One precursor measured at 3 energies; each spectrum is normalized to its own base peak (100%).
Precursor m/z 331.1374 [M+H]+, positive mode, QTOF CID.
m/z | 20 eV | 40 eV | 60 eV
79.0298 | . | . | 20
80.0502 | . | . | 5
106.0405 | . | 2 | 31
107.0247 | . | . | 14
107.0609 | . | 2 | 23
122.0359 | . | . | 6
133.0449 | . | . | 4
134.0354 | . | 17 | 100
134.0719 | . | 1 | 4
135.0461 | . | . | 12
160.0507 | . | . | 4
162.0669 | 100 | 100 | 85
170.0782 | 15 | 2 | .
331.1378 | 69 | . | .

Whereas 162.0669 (C8H8N3O+) is the most intense fragment under gentle conditions, 134.0354 (C6H4N3O+) prevails under harsh ones.
MS2 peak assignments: 170.0782 C9H10F2N+; 162.0669 C8H8N3O+; 134.0354 C6H4N3O+; 107.0609 C6H7N2+; 107.0247 C5H3N2O+; 106.0405 C5H4N3+
Which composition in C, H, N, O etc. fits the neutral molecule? C17H16F2N4O
Structure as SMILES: O=C(Nc1cnc(C2CC2)nc1)N1CCc2c(F)cc(F)cc2C1
